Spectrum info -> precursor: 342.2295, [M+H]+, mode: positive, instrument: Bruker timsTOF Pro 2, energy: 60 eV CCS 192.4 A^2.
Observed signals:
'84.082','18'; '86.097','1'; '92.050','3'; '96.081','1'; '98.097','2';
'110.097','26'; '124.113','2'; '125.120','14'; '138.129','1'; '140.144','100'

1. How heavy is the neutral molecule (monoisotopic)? 341.2216
2. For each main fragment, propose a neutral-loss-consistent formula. 140.144 C9H18N+; 110.097 C7H12N+; 84.082 C5H10N+
3. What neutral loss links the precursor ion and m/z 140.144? C10H10N4O
4. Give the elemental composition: C19H27N5O
5. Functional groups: amide; tertiary amine; pyridine; piperidine; pyrazole
6. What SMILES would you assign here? CC(C)C(C(=O)Nc1cnn(Cc2ccccn2)c1)N1CCCCC1
